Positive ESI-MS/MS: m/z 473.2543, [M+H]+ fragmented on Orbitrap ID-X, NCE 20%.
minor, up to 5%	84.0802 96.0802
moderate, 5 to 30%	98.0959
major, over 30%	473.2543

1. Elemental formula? C28H32N4O3
2. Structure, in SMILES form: C1=CCOCc2cc(ccc2OCCN2CCCC2)Nc2nccc(n2)-c2cccc(c2)COC1
3. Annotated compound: Pacritinib
